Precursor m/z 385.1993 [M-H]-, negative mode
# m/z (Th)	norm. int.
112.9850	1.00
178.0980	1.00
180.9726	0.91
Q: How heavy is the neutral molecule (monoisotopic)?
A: 386.2066
Q: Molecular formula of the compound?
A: C19H26N6O3
Q: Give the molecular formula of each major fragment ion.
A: 178.0980 C9H12N3O-
Q: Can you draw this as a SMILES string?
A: Cn1cc(C2OCCCC2NC(=O)Nc2ccc(N3CCOCC3)nc2)cn1
Q: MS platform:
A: Orbitrap ID-X
Q: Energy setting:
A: NCE 20%
